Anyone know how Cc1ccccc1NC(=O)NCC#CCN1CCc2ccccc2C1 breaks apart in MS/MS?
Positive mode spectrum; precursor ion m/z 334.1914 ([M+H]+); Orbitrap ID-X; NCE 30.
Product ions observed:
68.0492, 24%
132.0804, 5%
158.0961, 2%
184.1119, 5%
201.1019, 100%
201.1375, 4%
202.1223, 27%
227.1177, 3%
334.1910, 4%
